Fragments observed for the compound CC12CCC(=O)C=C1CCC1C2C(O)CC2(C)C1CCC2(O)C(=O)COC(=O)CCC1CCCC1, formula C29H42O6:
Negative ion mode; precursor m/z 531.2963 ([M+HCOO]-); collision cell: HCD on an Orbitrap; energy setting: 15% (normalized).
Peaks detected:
44.9978 79 CHO2-
141.0918 999 C8H13O2-
183.1029 21 C10H15O3-
331.1900 30 C20H27O4-
455.2793 60 C28H39O5-
485.2898 365 C29H41O6-
531.2953 244
